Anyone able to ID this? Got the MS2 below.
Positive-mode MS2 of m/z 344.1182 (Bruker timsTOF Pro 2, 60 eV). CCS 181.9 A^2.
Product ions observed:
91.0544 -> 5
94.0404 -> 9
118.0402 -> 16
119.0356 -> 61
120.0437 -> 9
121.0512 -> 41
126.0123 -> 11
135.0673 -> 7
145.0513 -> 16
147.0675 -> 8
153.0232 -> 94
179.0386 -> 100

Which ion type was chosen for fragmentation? [M+H]+. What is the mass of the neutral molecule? 343.1103. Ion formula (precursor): C16H18N5O2S+. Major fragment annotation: 179.0386 C7H7N4S+; 153.0232 C5H5N4S+; 121.0512 C5H5N4+; 120.0437 C7H6NO+; 119.0356 C5H3N4+. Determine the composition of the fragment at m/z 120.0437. C7H6NO+. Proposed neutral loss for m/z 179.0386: C9H11NO2. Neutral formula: C16H17N5O2S. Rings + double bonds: 11. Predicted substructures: amide, thioether, benzene ring, imidazole, pyrimidine. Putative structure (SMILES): CCOc1ccccc1NC(=O)C(C)Sc1ncnc2[nH]cnc12.
